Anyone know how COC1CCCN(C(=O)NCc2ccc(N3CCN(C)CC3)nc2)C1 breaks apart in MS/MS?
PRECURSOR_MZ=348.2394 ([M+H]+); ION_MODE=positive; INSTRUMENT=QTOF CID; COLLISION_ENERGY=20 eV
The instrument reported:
121.077 2 C7H9N2+
142.087 2 C7H12NO2+
176.083 9 C9H10N3O+
178.135 51 C10H16N3+
190.135 89 C11H16N3+
233.140 10 C12H17N4O+
291.182 12 C15H23N4O2+
348.239 100 C18H30N5O2+
